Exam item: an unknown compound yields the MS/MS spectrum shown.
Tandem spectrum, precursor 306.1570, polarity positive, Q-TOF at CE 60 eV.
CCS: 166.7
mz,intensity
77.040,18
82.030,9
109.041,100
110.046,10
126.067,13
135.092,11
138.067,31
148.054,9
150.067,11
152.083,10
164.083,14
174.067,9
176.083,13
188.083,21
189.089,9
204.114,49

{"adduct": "[M+H]+", "neutral_mass": "305.1488", "precursor_ion": "C14H20N5O3+", "fragments": "204.114 C11H14N3O+; 138.067 C6H8N3O+; 109.041 C5H5N2O+", "formula": "C14H19N5O3", "rdbe": "8", "groups": "alcohol; methoxy; aniline nitrogen; piperidine; pyrimidine", "smiles": "COc1ccnc(N2CCCC(O)(Cc3nc(C)no3)C2)n1"}
